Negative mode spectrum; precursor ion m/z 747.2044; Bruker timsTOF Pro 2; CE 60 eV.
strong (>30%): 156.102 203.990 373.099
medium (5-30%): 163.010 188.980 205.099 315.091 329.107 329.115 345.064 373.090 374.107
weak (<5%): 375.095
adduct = [2M-H]-
neutral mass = 374.1067
formula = C16H23ClN2O4S
fragments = 156.102 C8H14NO2-
smiles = CCN(CC(=O)O)C1CCN(S(=O)(=O)c2cccc(C)c2Cl)CC1
name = 2-{[1-(2-chloro-3-methylbenzenesulfonyl)piperidin-4-yl](ethyl)amino}acetic acid
